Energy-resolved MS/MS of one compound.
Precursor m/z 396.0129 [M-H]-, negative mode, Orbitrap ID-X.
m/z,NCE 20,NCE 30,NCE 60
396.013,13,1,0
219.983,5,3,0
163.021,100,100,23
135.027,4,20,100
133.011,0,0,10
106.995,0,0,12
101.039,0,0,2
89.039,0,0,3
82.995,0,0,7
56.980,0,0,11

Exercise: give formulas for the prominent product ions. 135.027 C8H7S-, 133.011 C8H5S-, 106.995 C6H3S-
Neutral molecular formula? C17H16ClNO4S2
Please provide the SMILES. COc1ccc(S(=O)(=O)NCC(c2ccco2)c2cccs2)cc1Cl
